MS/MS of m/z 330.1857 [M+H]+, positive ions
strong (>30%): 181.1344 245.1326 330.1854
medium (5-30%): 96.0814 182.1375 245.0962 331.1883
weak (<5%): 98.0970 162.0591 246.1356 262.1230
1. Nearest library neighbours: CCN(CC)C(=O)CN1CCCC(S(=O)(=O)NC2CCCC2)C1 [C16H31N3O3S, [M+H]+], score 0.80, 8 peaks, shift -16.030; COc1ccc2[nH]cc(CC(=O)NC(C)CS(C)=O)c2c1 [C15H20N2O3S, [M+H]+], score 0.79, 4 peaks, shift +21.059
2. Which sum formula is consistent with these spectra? C15H27N3O3S
3. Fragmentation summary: 245.1326 C11H21N2O2S+, 245.0962 C10H17N2O3S+, 181.1344 C10H17N2O+, 162.0591 C6H12NO2S+, 98.0970 C6H12N+, 96.0814 C6H10N+
4. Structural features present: amide; tertiary amine; sulfonamide; piperidine
5. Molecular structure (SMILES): O=C(CN1CCCC(S(=O)(=O)NC2CCCC2)C1)NC1CC1
6. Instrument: Bruker timsTOF Pro 2
7. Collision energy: 20 eV
8. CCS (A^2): 181.0
